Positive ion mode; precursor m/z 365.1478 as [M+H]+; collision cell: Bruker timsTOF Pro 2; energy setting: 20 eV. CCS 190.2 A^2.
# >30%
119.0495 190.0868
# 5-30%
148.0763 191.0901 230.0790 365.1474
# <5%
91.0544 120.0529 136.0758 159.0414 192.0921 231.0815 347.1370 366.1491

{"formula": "C19H19F3N2O2", "groups": "amide, benzene ring, trifluoromethyl", "smiles": "Cc1cccc(C(=O)NCCC(=O)NCc2cccc(C(F)(F)F)c2)c1"}
